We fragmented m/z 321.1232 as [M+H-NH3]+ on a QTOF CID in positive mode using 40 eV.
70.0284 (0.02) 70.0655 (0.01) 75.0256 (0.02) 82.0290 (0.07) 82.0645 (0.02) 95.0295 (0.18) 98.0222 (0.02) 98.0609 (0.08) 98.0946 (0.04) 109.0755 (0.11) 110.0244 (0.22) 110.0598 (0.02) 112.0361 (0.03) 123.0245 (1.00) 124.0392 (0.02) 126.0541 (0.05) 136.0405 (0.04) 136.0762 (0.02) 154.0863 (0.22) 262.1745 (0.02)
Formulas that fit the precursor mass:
C13H25Cl2N5O (-3.4 ppm), C16H20FN3O4 (-3.9 ppm), C11H20FN5O6 (+8.0 ppm); 49 CHNOPSFCl formulas within 10 ppm
Top-ranked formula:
C16H20FN3O4
Notes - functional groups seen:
amide; benzene ring; aryl fluoride
Inferred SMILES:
CCOC1CN(C(=O)C(CC(N)=O)NC(=O)c2ccccc2F)C1
